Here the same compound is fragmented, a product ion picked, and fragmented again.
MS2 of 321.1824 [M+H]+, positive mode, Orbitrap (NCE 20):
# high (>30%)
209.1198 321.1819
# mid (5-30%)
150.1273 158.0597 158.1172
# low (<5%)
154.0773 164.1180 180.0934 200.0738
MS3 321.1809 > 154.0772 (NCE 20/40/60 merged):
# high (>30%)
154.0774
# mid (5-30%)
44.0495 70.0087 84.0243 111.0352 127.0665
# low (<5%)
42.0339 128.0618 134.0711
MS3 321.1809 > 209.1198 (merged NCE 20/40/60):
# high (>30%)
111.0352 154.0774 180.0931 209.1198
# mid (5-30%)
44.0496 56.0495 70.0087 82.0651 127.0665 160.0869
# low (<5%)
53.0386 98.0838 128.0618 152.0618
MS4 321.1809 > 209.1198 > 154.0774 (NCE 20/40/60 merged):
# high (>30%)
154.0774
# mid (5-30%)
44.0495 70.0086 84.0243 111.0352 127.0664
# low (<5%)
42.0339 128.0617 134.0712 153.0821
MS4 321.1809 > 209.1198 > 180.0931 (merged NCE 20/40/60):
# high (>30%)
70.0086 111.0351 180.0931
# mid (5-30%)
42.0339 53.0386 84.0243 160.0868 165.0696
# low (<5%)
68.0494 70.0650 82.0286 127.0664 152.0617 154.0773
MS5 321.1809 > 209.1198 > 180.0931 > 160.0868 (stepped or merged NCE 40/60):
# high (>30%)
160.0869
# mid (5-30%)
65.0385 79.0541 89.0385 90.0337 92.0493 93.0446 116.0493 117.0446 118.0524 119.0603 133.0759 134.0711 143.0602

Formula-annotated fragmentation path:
C15H22FN6O+ -(C8H13N3O)-> C7H9FN3+
C15H22FN6O+ -(C5H8N2O)-> C10H14FN4+ -(C3H5N)-> C7H9FN3+
C15H22FN6O+ -(C5H8N2O)-> C10H14FN4+ -(CH3N)-> C9H11FN3+ -(FH)-> C9H10N3+
{"formula": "C15H21FN6O", "smiles": "Cc1ncnc(N2CCN(Cc3nc(C(C)C)no3)CC2)c1F"}
